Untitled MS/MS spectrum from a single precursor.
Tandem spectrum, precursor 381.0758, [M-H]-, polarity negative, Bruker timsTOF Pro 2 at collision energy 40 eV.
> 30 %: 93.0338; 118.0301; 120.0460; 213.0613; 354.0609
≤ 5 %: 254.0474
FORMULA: C19H15ClN4O3
NAME: N-[1-(2-chlorophenyl)-4-methyl-1H-pyrazol-3-yl]-3-oxo-3,4-dihydro-2H-1,4-benzoxazine-6-carboxamide
SMILES: Cc1cn(-c2ccccc2Cl)nc1NC(=O)c1ccc2c(c1)NC(=O)CO2
